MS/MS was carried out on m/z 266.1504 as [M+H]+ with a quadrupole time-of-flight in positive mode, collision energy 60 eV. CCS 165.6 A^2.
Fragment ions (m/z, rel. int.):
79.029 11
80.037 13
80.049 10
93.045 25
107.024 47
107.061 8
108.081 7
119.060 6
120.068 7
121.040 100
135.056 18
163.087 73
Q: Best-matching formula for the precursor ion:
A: C13H20N3O3+
Q: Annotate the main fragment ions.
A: 163.087 C9H11N2O+, 121.040 C6H5N2O+, 107.024 C5H3N2O+
Q: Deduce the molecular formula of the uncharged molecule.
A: C13H19N3O3
Q: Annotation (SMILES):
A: COC(=O)CCNC(=O)c1cn2c(n1)CC(C)CC2
